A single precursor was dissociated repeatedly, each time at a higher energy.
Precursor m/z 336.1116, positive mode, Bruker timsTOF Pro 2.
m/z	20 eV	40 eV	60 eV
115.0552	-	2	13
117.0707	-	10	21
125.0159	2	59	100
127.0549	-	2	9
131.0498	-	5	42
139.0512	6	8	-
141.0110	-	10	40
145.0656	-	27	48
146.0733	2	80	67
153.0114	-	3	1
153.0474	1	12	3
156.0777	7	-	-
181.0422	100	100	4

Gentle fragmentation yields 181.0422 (C10H10ClO+) as the main ion, while stronger fragmentation makes 125.0159 (C7H6Cl+) the main ion.
- Adduct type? [M+H]+
- Can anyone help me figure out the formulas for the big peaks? 181.0422 C10H10ClO+, 153.0474 C9H10Cl+, 145.0656 C10H9O+, 141.0110 C7H6ClO+, 131.0498 C9H7O+, 125.0159 C7H6Cl+, 117.0707 C9H9+, 115.0552 C9H7+
- State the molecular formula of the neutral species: C16H18ClN3O3
- Translate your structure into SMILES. Cc1noc(CCC(=O)NC2CCCOc3cc(Cl)ccc32)n1
